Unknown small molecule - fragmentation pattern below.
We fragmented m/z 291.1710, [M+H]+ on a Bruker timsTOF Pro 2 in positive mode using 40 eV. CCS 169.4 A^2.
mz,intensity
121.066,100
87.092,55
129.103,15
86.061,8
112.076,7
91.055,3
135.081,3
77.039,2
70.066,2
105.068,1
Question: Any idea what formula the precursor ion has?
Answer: C16H23N2O3+
Question: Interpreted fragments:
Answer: 129.103 C6H13N2O+, 121.066 C8H9O+, 87.092 C4H11N2+
Question: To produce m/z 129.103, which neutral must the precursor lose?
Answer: C10H10O2
Question: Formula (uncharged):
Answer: C16H22N2O3
Question: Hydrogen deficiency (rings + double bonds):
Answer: 7
Question: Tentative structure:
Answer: COc1ccc(CCC(=O)N2CCN(C(C)=O)CC2)cc1
